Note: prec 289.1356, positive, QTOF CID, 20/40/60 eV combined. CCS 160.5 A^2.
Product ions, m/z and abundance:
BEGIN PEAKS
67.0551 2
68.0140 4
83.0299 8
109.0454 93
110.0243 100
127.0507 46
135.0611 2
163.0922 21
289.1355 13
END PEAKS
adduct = [M+H]+
formula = C16H17FN2O2
smiles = Cc1ocnc1C(=O)NC1CCC(c2cccc(F)c2)C1
